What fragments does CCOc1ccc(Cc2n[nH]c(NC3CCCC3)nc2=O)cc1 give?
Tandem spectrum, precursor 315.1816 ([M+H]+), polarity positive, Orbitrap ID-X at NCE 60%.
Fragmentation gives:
107.0486:999[C7H7O+] 135.0800:250[C9H11O+] 115.0609:139 69.0694:122[C5H9+] 55.0175:105 125.0453:80[C4H5N4O+] 43.0288:77 247.1188:58[C12H15N4O2+] 134.0595:55 97.0391:51 219.0877:42[C10H11N4O2+] 97.0504:41[C3H5N4+] 86.0344:35 41.0384:22[C3H5+]
